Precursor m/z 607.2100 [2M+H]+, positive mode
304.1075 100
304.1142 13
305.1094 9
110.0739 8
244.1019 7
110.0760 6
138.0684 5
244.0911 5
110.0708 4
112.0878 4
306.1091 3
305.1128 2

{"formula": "C15H14FN3O3", "smiles": "Cc1n[nH]c(C)c1NC(=O)C1Cc2ccc(F)cc2C(=O)O1", "instrument": "Bruker timsTOF Pro 2", "collision_energy": "20/40/60 eV combined", "ccs": "255.5"}
